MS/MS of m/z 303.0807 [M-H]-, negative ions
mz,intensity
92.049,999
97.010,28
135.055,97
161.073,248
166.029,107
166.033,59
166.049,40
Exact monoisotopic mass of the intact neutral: 304.0882. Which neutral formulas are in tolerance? C15H16N2O3S (-0.6 ppm), C18H12F4 (+1.5 ppm), C7H18ClFN6O2S (-1.6 ppm), C12H17FN2O4S (-4.4 ppm), C11H18ClN4O2P (+7.8 ppm); 59 CHNOPSFCl formulas within 10 ppm. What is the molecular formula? C15H16N2O3S. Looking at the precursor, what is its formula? C15H15N2O3S-. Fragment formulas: 166.049 C8H8NO3-, 166.033 C8H8NOS-, 161.073 C9H9N2O-, 135.055 C7H7N2O-, 92.049 C6H6N-. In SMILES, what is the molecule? Cc1ncc(C(=O)O)cc1C(=O)NC(C)Cc1ccsc1. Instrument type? Bruker timsTOF Pro 2. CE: 40 eV. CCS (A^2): 188.3.
